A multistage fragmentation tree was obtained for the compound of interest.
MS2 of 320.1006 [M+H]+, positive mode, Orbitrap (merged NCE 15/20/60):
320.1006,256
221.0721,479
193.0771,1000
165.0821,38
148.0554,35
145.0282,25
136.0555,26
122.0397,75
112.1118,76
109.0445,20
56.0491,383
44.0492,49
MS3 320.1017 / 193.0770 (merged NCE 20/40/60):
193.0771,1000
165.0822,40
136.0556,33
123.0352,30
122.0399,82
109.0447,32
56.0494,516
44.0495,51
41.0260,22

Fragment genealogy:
C13H14F4N3O2+, minus C3H4F3NO gives C10H10FN2O+
Formula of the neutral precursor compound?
C13H13F4N3O2
Report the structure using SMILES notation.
O=C(CN1CCN(c2ccc(F)cc2)C1=O)NCC(F)(F)F
